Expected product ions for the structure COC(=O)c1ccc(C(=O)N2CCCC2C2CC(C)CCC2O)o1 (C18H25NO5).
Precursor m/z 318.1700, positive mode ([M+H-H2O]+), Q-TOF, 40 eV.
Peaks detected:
- S >30%: 153.019 [C7H5O4+]
- M 5-30%: 79.054 [C6H7+] / 81.070 [C6H9+] / 93.070 [C7H9+] / 95.086 [C7H11+] / 107.086 [C8H11+]
- W <5%: 91.055 [C7H7+] / 149.132 [C11H17+]
Collision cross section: 176.0
